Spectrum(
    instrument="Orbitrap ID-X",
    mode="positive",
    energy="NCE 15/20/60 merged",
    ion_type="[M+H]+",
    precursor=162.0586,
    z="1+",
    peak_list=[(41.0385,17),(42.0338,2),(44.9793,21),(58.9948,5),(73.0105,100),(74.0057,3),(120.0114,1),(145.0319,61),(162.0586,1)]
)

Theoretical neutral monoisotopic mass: 161.0510
Precursor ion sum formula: C6H12NO2S+
Peak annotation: 145.0319 C6H9O2S+, 73.0105 C3H5S+, 58.9948 C2H3S+, 44.9793 CHS+, 41.0385 C3H5+
Which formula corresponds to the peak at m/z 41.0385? C3H5+
List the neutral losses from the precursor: H3N (ammonia) to 145.0319
Neutral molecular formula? C6H11NO2S
How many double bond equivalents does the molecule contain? 2
Based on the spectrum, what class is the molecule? Organic acids and derivatives > Carboxylic acids and derivatives > Amino acids, peptides, and analogues
What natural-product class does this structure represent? Amino acids and Peptides > Small peptides > Aminoacids
functional_groups: carboxylic acid, primary amine, thioether
Annotation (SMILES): C=CCSCC(N)C(=O)O
What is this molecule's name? S-allyl-L-cysteine
